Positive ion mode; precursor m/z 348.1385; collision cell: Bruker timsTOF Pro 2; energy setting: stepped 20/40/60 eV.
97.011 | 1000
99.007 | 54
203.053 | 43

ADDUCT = [M+H]+
FORMULA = C17H21N3O3S
RDBE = 9
NAME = {3-[methyl({4-[(thiophen-2-yl)methoxy]phenyl}methyl)amino]propanoyl}urea
SMILES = c1cc(CN(C)CCC(=O)NC(N)=O)ccc1OCc1cccs1
